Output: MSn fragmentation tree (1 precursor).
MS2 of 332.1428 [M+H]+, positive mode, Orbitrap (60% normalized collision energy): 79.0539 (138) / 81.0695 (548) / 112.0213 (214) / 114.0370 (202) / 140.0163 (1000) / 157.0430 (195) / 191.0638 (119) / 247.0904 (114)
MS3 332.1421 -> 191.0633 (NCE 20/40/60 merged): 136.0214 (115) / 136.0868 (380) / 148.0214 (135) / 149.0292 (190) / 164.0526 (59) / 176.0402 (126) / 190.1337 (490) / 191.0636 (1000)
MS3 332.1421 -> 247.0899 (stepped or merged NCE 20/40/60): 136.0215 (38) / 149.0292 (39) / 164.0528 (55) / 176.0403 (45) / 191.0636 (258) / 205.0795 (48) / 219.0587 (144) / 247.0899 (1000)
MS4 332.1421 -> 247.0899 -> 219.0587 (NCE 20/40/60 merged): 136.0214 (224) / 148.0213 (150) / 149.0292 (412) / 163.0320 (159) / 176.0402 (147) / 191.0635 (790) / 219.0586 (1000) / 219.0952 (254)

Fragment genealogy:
C17H22N3O2S+ -(C7H11NO2)-> C10H11N2S+
Formula	C17H21N3O2S
Smiles	Cc1nc(C)c(C(=O)NC2CCC(Oc3ccccn3)CC2)s1
